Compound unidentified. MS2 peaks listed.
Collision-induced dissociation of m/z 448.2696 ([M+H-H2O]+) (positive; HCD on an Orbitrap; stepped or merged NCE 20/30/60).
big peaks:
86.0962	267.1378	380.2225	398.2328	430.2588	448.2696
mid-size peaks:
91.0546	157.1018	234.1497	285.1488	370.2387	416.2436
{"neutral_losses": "H2O (water) to 430.2588, CH4O (methanol) to 416.2436", "formula": "C25H39NO7", "class": "Isoindolines", "smiles": "COC1CC(=O)C23C(=O)NC(CC(C)C)C2C(C)=C(C)C(OO)C3C=C(C)CCC(O)C1O"}
